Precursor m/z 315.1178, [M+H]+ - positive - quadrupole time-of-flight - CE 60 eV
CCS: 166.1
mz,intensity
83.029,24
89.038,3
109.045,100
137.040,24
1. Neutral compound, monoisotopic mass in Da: 314.1100
2. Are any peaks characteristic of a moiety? 109.045 = fluorobenzyl
3. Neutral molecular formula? C14H19FN2O3S
4. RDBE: 6
5. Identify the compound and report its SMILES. Cc1cc(C(=O)N2CCN(S(C)(=O)=O)C(C)C2)ccc1F
